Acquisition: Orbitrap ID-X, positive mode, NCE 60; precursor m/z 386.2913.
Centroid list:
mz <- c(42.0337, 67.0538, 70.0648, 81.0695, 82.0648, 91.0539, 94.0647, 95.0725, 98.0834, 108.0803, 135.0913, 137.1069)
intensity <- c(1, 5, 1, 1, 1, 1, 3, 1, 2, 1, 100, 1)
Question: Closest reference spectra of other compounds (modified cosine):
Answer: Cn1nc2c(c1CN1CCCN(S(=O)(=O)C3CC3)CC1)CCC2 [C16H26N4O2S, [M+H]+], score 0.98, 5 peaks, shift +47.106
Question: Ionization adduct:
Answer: [M+H]+
Question: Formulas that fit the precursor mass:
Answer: C22H35N5O (-0.4 ppm), C21H39NO5 (+3.1 ppm), C19H36FN5O2 (-3.3 ppm); 7 CHNOPSFCl formulas within 5 ppm
Question: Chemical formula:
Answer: C22H35N5O
Question: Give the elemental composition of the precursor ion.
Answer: C22H36N5O+
Question: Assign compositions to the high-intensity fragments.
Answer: 135.0913 C8H11N2+; 67.0538 C5H7+
Question: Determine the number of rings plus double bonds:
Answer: 8
Question: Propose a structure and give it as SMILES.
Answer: CN1CCN(CC#CCOC2CCN(Cc3c4c(nn3C)CCC4)CC2)CC1
